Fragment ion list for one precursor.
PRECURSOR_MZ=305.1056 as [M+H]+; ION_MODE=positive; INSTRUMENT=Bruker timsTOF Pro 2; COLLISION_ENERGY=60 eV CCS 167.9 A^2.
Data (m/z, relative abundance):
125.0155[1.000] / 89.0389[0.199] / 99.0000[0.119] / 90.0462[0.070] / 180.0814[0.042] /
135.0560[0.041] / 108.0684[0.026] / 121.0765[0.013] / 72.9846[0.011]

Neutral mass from [M+H]+: 305.1056 - 1.0073 = 304.0983 Da.
Elemental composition C16H17ClN2O2 (+1.5 ppm, RDBE 9), picked from 55 formulas within 10 ppm.
Product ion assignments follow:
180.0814 C13H10N+, loss of C3H8ClNO2
135.0560 C7H7N2O+, loss of C9H11ClO
125.0155 C7H6Cl+, loss of C9H12N2O2; chlorobenzyl
90.0462 C7H6+, loss of C9H12ClN2O2
89.0389 C7H5+, loss of C9H13ClN2O2
Product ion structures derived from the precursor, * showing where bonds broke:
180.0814 *c1ccc(CNc2ccccc2*)cc1
135.0560 *Nc1ccccc1NC(*)=O
125.0155 *Cc1ccc(Cl)cc1
90.0462 *Cc1ccc(*)cc1
Spectrum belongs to N-(2-{[(4-chlorophenyl)methyl]amino}phenyl)-2-hydroxypropanamide (C16H17ClN2O2); structure given as CC(O)C(=O)Nc1ccccc1NCc1ccc(Cl)cc1.
Alternative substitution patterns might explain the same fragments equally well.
